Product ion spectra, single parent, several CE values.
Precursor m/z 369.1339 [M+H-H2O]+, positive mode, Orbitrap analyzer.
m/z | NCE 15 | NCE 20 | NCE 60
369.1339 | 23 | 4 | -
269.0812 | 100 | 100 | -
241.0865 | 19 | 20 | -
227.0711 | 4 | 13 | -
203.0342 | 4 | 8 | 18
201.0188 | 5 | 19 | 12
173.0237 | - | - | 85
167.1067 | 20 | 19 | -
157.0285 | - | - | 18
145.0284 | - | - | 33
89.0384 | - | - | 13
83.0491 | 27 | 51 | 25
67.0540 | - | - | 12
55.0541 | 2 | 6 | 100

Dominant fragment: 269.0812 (C16H13O4+) at low energy, 55.0541 (C4H7+) at high energy.
1. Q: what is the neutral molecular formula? C21H22O7
2. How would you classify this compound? Furanocoumarins
3. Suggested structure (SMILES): CC=C(C)C(=O)OC(COc1c2occc2cc2ccc(=O)oc12)C(C)(C)O
4. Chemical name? Tomasin
